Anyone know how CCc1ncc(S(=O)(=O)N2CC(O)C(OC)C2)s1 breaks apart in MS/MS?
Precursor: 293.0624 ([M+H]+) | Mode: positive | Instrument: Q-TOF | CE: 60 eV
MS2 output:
[[113.0295,1.00] / [112.0216,0.20] / [99.0141,0.61] / [86.0063,0.07] / [85.0107,0.03] / [80.0501,0.05] / [72.9990,0.02]]
